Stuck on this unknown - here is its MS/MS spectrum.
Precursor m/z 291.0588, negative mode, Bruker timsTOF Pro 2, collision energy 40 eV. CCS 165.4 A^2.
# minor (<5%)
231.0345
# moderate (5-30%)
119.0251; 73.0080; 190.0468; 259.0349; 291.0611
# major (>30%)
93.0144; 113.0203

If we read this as [M-H]-, the neutral should be 291.0588 + 1.0073 = 292.0661 Da.
Of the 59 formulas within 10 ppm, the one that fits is C14H10F2N2O3 (+0.4 ppm, RDBE 10).
Subformula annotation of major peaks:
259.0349 C13H5F2N2O2-, loss of methanol (CH4O)
119.0251 C6H3N2O-, loss of C8H6F2O2
113.0203 C6H3F2-, loss of C8H6N2O3
93.0144 C6H2F-, loss of C8H7FN2O3
73.0080 C6H-, loss of C8H8F2N2O3
Substructures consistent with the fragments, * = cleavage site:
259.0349 *C(=O)c1ccnc(NC(=O)c2cc(F)cc(F)c2)c1
113.0203 *c1cc(F)cc(F)c1
Hit: methyl 2-(3,5-difluorobenzamido)pyridine-4-carboxylate, C14H10F2N2O3, COC(=O)c1ccnc(NC(=O)c2cc(F)cc(F)c2)c1
